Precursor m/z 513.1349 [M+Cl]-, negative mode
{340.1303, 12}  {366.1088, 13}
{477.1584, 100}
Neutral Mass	478.1652
Formula	C25H23FN4O5
Neutral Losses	ClH (hydrogen chloride) to 477.1584
Smiles	COc1ccc(CCn2c(=O)c3ncccc3n(CC(=O)Nc3ccc(F)cc3)c2=O)cc1OC
Instrument	Orbitrap ID-X
Collision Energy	20% (normalized)
